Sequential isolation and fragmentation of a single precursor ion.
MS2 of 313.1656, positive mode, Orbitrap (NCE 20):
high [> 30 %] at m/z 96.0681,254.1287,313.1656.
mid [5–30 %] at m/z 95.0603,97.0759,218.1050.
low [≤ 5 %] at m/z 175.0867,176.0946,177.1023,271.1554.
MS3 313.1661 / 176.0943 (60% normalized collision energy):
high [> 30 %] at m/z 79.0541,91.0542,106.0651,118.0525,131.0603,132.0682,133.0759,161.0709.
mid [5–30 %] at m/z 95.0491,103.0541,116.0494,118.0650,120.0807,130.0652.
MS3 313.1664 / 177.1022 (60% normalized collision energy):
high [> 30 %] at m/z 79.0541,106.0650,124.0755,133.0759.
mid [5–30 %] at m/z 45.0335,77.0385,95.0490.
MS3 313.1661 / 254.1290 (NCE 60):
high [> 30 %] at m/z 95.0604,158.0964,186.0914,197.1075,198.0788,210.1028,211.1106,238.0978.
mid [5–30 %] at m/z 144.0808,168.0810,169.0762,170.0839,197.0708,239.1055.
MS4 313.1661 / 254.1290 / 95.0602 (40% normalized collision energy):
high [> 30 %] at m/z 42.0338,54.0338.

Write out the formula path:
C17H21N4O2+, minus C7H9N2O gives C10H12N2O+
C17H21N4O2+, minus C7H8N2O gives C10H13N2O+
C17H21N4O2+, minus C2H5NO gives C15H16N3O+, minus C10H9NO gives C5H7N2+
ADDUCT: [M+H]+
FORMULA: C17H20N4O2
SMILES: CC(=O)Nc1c(OCc2cncn2C)n(C)c2c(C)cccc12
